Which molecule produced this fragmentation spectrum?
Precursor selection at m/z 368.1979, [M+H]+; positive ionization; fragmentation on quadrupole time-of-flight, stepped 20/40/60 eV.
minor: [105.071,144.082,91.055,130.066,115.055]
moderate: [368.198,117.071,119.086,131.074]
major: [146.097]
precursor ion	C21H26N3O3+
fragments	146.097 C10H12N+; 131.074 C9H9N+; 119.086 C9H11+; 117.071 C9H9+; 105.071 C8H9+
formula	C21H25N3O3
smiles	COc1cccc(NC(=O)CN(C)C(=O)CN2CCc3ccccc3C2)c1
